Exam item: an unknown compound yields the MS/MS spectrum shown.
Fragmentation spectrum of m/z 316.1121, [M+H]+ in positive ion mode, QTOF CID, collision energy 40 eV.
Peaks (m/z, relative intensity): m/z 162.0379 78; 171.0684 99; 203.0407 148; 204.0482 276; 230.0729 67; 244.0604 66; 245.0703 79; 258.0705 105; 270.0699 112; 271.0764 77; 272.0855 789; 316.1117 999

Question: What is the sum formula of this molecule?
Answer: C16H17N3O2S
Question: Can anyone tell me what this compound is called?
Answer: 6-[2-(morpholin-4-yl)-1,3-thiazol-4-yl]-1,2,3,4-tetrahydroquinolin-2-one
Question: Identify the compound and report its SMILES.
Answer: O=C1CCc2cc(-c3csc(N4CCOCC4)n3)ccc2N1
